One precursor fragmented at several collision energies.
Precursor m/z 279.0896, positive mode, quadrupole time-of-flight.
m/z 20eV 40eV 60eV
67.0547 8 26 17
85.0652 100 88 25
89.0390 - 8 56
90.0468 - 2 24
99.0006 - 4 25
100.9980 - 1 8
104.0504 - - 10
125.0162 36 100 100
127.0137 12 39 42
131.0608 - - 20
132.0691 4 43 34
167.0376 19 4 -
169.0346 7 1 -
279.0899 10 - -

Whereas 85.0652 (C5H9O+) is the most intense fragment under gentle conditions, 125.0162 (C7H6Cl+) prevails under harsh ones.
1. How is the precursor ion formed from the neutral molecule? [M+H]+
2. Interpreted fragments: 167.0376 C8H8ClN2+, 132.0691 C8H8N2+, 131.0608 C8H7N2+, 125.0162 C7H6Cl+, 90.0468 C7H6+, 89.0390 C7H5+, 85.0652 C5H9O+, 67.0547 C5H7+
3. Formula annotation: C14H15ClN2O2
4. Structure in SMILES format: C1CC(c2nc(Cc3ccc(Cl)cc3)no2)OC1C
